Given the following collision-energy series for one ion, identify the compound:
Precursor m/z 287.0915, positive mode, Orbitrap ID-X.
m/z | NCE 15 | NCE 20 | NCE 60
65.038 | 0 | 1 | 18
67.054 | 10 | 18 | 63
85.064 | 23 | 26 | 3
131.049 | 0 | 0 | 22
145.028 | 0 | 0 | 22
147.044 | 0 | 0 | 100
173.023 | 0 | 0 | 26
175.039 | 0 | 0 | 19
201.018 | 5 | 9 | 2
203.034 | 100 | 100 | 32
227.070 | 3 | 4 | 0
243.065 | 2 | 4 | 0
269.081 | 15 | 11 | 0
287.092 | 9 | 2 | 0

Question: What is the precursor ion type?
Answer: [M+H]+
Question: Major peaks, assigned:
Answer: 269.081 C16H13O4+, 203.034 C11H7O4+, 175.039 C10H7O3+, 173.023 C10H5O3+, 85.064 C5H9O+, 67.054 C5H7+, 65.038 C5H5+
Question: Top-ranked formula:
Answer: C16H14O5
Question: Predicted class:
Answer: Coumarins and derivatives / Furanocoumarins
Question: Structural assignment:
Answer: CC1(C)OC1COc1c2occc2cc2ccc(=O)oc12
Question: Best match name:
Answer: Heraclenin
Question: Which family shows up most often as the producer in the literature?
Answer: Apiaceae
